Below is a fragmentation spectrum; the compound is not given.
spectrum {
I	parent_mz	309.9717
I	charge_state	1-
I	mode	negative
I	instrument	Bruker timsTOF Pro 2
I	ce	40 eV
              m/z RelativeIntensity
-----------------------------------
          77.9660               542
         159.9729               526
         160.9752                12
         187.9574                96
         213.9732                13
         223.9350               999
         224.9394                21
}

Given [M-H]-, one obtains M = 309.9717 + 1.0073 = 310.9790 Da.
Elemental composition C10H11Cl2NO4S (+1.3 ppm, RDBE 5), picked from 66 formulas within 10 ppm.
Going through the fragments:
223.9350 C6H4Cl2NO2S-, loss of C4H6O2
187.9574 C6H3ClNO2S-, loss of C4H7ClO2
77.9660 NO2S-, loss of C10H10Cl2O2
Fragment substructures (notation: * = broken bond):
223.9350 *NS(=O)(=O)c1cccc(Cl)c1Cl
77.9660 *NS(*)(=O)=O
What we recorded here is (3R)-3-(2,3-dichlorobenzenesulfonamido)butanoic acid, with formula C10H11Cl2NO4S and SMILES CC(CC(=O)O)NS(=O)(=O)c1cccc(Cl)c1Cl.
